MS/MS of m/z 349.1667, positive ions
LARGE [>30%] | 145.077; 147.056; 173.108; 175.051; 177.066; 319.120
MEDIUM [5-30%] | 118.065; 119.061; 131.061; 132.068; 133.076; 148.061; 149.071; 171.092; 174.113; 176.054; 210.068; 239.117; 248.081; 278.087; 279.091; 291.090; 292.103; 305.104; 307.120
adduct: [M+H]+
formula: C20H20N4O2
smiles: CCc1noc2ncc(C(=O)N3CCN(C4CC4)c4ccccc43)cc12
name: 1-cyclopropyl-4-{3-ethyl-[1,2]oxazolo[5,4-b]pyridine-5-carbonyl}-1,2,3,4-tetrahydroquinoxaline
instrument: Bruker timsTOF Pro 2
collision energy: 40 eV
ccs: 184.0
